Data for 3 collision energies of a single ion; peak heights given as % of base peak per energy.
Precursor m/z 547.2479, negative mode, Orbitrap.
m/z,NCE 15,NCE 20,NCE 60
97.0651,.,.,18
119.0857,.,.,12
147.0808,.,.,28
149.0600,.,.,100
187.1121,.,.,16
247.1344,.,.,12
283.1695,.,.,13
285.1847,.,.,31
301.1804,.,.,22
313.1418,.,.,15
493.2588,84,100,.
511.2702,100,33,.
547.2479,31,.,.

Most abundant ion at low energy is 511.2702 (C30H39O7-); at high energy it is 149.0600 (C9H9O2-).
ADDUCT	[M+Cl]-
FRAGMENTS	511.2702 C30H39O7-, 493.2588 C30H37O6-, 301.1804 C19H25O3-, 285.1847 C19H25O2-, 283.1695 C19H23O2-, 187.1121 C13H15O-, 149.0600 C9H9O2-, 147.0808 C10H11O-
FORMULA	C30H40O7
SMILES	CC(=CC(=O)CC(C)C(=O)O)C1CC(=O)C2(C)C3=C(C(=O)CC12C)C1(C)CCC(=O)C(C)(C)C1CC3O
NAME	Ganoderenic Acid D
